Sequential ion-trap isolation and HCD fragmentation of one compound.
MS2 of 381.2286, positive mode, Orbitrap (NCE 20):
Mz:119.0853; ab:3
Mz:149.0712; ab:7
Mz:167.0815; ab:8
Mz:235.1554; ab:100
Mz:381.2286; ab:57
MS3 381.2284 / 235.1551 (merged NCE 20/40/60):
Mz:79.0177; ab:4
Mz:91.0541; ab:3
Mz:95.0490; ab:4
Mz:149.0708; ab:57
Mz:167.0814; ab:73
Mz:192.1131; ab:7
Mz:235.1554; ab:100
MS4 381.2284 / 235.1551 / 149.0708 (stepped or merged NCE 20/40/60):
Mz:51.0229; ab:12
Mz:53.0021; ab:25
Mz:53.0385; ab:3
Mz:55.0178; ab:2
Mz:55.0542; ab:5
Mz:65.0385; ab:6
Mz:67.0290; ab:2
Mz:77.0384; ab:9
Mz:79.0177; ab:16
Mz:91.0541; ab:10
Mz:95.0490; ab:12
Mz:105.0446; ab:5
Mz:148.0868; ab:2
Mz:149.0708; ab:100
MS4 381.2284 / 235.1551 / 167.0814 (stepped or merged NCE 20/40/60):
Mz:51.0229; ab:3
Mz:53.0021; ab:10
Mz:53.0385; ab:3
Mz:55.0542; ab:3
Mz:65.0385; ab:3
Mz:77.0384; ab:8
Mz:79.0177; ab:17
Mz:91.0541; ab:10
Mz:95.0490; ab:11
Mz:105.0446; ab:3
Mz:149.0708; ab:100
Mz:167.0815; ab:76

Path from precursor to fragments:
C22H29N4O2+, minus C10H10O gives C12H19N4O+, minus C4H10N2 gives C8H9N2O+
Q: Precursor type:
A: [M+H]+
Q: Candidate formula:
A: C22H28N4O2
Q: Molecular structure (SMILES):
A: CCC(C(=O)N1CCN(C(=O)c2cc3n(n2)CCCC3)CC1)c1ccccc1
